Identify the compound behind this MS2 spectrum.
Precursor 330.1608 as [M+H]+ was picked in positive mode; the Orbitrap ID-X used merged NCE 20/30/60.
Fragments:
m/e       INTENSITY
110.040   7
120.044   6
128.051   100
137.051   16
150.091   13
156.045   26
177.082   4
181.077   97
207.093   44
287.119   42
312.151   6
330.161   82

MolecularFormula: C18H20FN3O2. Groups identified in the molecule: amide; methoxy; aniline nitrogen; benzene ring; pyridine; piperazine; aryl fluoride. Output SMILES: COc1ccccc1N1CCN(C(=O)c2ccc(F)c(C)n2)CC1.
